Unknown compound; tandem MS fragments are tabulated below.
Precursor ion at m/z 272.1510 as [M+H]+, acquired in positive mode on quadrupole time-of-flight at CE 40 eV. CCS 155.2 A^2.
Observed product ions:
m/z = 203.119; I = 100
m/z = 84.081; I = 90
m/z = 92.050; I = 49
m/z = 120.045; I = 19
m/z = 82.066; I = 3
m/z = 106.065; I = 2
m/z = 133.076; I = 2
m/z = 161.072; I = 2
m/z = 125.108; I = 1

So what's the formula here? C14H17N5O. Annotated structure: C(C1CCCN1C(=O)Cc1cccnc1)n1ccnn1.
